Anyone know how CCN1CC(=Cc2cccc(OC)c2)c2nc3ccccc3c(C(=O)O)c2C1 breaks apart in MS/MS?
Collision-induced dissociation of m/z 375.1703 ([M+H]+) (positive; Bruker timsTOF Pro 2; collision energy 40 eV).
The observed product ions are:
* 330.1123 -> 51 <C21H16NO3+>,
* 286.1220 -> 34 <C20H16NO+>,
* 284.1072 -> 43 <C20H14NO+>,
* 271.0986 -> 33 <C19H13NO+>,
* 270.0902 -> 26 <C19H12NO+>,
* 254.1050 -> 100 <C15H14N2O2+>,
* 253.0962 -> 35 <C15H13N2O2+>,
* 226.0745 -> 35 <C13H10N2O2+>,
* 211.0637 -> 48 <C13H9NO2+>,
* 210.1159 -> 43 <C14H14N2+>,
* 164.1077 -> 32,
* 121.0650 -> 28
